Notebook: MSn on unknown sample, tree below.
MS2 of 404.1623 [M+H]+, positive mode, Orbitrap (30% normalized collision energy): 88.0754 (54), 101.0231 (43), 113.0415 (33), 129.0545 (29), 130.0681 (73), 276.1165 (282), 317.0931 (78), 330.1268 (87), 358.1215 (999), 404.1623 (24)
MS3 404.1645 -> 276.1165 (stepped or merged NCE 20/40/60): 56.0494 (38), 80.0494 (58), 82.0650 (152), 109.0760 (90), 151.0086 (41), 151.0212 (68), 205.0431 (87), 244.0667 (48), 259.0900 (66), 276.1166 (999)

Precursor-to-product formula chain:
C20H26N3O4S+ -(C6H8O3)-> C14H18N3OS+
Formula	C20H25N3O4S
Smiles	CCOC(=O)CCC(=O)N1CCC(c2nnc(-c3ccccc3OC)s2)CC1
